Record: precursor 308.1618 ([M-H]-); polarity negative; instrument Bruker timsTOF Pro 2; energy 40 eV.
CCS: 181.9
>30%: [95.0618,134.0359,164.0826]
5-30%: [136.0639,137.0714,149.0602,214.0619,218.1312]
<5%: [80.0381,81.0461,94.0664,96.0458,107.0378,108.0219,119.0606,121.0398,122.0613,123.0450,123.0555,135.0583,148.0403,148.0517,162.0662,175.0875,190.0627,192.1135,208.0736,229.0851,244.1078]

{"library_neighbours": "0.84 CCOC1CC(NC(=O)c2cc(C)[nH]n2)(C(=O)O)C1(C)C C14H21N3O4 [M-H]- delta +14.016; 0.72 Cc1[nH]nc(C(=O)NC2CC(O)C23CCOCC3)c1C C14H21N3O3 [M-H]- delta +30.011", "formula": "C15H23N3O4", "precursor_ion": "C15H22N3O4-", "rdbe": "6", "smiles": "CCOC1CC(NC(=O)c2cn(C)nc2C)(C(=O)O)C1(C)C", "name": "1-(1,3-dimethyl-1H-pyrazole-4-amido)-3-ethoxy-2,2-dimethylcyclobutane-1-carboxylic acid"}
